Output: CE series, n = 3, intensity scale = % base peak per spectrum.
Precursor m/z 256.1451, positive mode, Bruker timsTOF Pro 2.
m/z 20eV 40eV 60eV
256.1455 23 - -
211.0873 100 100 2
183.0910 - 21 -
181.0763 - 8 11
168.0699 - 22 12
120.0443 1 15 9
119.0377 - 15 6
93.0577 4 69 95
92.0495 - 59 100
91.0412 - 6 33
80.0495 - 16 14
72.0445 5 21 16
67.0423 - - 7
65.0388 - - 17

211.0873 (C13H11N2O+) rules the low-energy spectrum, and 92.0495 (C6H6N+) rules the high-energy one.
- Which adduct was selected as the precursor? [M+H]+
- Which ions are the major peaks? 211.0873 C13H11N2O+; 183.0910 C12H11N2+; 181.0763 C12H9N2+; 120.0443 C7H6NO+; 119.0377 C7H5NO+; 93.0577 C6H7N+; 92.0495 C6H6N+; 91.0412 C6H5N+
- Deduce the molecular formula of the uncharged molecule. C15H17N3O
- Give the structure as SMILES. CN(C)C(=O)c1ccc(NCc2ccncc2)cc1
